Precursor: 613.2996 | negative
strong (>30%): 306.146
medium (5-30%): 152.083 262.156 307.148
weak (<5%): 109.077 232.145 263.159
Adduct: [2M-H]-
Formula: C15H21N3O4
Groups: carboxylic acid; amide; pyrrolidine; pyrazole
Smiles: CC(C)c1cc(C(=O)N2CC3COCCC3(C(=O)O)C2)n[nH]1
Name: (3aS,7aS)-2-[5-(propan-2-yl)-1H-pyrazole-3-carbonyl]-octahydropyrano[3,4-c]pyrrole-7a-carboxylic acid
Instrument: Bruker timsTOF Pro 2
Collision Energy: stepped 20/40/60 eV
Ccs: 246.1
